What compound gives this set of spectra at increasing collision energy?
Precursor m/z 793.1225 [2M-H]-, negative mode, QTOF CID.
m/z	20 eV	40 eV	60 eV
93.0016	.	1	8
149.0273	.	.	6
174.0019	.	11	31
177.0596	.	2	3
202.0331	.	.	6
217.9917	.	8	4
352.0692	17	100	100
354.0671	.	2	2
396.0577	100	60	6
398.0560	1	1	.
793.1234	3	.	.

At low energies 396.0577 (C17H18NO6S2-) dominates the spectrum; 352.0692 (C16H18NO4S2-) does so at high energies.
fragments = 396.0577 C17H18NO6S2-; 352.0692 C16H18NO4S2-; 174.0019 C9H4NOS-
formula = C17H19NO6S2
smiles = CC(C(=O)Nc1ccc2sc(C(=O)O)cc2c1)S(=O)(=O)C1CCOCC1
name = 5-[2-(oxane-4-sulfonyl)propanamido]-1-benzothiophene-2-carboxylic acid
